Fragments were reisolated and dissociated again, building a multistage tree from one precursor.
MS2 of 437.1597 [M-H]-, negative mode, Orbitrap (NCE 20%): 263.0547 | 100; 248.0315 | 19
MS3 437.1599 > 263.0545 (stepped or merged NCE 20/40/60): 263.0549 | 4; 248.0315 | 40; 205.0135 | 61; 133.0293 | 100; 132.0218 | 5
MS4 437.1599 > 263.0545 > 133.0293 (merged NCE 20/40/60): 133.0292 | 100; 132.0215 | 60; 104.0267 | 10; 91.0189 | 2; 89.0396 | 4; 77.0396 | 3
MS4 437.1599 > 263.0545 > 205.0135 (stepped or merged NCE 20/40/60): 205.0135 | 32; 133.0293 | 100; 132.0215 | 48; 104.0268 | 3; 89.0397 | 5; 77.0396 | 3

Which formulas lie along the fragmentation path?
C25H25O7- -(C12H14O)-> C13H11O6- -(C5H6O4)-> C8H5O2-
C25H25O7- -(C12H14O)-> C13H11O6- -(C3H6O)-> C10H5O5-
State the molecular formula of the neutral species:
C25H26O7
So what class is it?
Lipids and lipid-like molecules > Fatty Acyls > Fatty acid esters
Metabolite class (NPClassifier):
Shikimates and Phenylpropanoids; Lignans
Compound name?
2-O-methylbutyrolactone I
Assigned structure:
COC(=O)C1(Cc2ccc(O)c(CC=C(C)C)c2)OC(=O)C(OC)=C1c1ccc(O)cc1
